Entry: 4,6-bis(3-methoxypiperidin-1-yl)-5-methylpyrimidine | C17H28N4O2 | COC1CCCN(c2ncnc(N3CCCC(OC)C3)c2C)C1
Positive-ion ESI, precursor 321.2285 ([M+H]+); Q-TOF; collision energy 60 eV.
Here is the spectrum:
**HIGH** 95.062 [C5H7N2+] 109.077 121.077 149.081 [C7H9N4+] 175.100 [C9H11N4+] 177.115 [C9H13N4+] 187.100 [C10H11N4+] 201.114 [C11H13N4+] 203.130 [C11H15N4+] 229.146 [C13H17N4+] 261.172 [C14H21N4O+]
**MID** 82.066 [C5H8N+] 83.074 [C5H9N+] 148.085 163.097 173.085 [C9H9N4+] 179.118 189.114 [C10H13N4+]
